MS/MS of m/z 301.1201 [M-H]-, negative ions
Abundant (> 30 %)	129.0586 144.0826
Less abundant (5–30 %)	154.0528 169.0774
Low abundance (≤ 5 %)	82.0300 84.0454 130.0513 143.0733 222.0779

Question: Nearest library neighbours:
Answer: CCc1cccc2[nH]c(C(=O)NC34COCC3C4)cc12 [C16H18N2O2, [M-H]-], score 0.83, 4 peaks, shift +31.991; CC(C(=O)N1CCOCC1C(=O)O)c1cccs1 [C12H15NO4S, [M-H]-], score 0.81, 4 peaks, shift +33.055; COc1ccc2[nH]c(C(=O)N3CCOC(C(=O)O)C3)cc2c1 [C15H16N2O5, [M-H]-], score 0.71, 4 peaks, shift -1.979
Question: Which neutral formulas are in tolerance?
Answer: C9H24ClN4O3P (-0.3 ppm), C8H20ClFN6O3 (+1.4 ppm), C16H18N2O4 (+2.4 ppm), C13H22ClF3O2 (+4.4 ppm), C11H19ClN6O2 (+5.2 ppm); 40 CHNOPSFCl formulas within 10 ppm
Question: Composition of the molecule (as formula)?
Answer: C16H18N2O4
Question: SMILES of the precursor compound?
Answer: O=C(c1cc2c(CC)cccc2[nH]1)N1CCC(O)(C(=O)O)C1
Question: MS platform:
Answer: Bruker timsTOF Pro 2
Question: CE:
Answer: 60 eV
Question: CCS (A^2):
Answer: 172.5
